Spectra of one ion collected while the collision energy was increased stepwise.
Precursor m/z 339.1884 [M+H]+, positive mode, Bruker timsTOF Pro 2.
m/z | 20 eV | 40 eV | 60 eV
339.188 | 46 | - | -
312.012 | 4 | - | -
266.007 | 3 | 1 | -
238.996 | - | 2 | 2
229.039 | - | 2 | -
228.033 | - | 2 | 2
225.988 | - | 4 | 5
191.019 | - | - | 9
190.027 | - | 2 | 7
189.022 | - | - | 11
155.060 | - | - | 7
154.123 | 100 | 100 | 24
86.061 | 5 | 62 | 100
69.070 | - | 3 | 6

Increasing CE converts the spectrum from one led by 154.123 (C9H16NO+) to one led by 86.061 (C4H8NO+).
Q: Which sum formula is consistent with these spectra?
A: C18H24F2N2O2
Q: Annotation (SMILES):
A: CC(F)(F)c1cccc(NC(=O)C2COCCN2CC2CCC2)c1
